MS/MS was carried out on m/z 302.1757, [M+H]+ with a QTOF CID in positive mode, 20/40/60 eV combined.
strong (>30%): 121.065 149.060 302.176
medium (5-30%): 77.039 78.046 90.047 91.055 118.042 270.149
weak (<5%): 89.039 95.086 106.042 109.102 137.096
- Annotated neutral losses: CH4O (methanol) to 270.149
- Top-ranked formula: C18H23NO3
- Assigned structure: COC(=O)c1ccc(CNC(=O)CC2CC3CCC2C3)cc1
